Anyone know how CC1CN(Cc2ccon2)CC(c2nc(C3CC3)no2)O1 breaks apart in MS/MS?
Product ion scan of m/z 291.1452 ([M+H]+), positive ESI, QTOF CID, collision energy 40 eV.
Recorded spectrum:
222.1238:28 153.1020:11 151.0871:17 137.0707:5 125.0714:4 112.0760:100 111.0555:11 110.0602:5 99.0681:38 96.0447:7 95.0604:27 94.0653:8 84.0805:12 84.0444:7 82.0649:8 82.0288:6 70.0653:10 70.0287:8
Collision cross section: 162.7
